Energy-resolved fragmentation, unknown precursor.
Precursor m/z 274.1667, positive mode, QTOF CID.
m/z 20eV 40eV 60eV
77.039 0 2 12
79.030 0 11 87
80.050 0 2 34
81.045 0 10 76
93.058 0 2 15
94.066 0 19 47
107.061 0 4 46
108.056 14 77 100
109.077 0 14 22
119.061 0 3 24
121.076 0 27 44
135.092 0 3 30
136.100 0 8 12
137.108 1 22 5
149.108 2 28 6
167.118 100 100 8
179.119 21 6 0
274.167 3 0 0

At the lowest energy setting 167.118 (C9H15N2O+) is the base peak; at the highest, 108.056 (C5H6N3+) is.
1. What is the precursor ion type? [M+H]+
2. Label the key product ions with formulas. 179.119 C10H15N2O+, 167.118 C9H15N2O+, 149.108 C9H13N2+, 137.108 C8H13N2+, 136.100 C8H12N2+, 135.092 C8H11N2+, 121.076 C7H9N2+, 119.061 C7H7N2+
3. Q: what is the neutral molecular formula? C14H19N5O
4. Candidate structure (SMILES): CCn1cc(C2OCCC2CNc2cnccn2)cn1
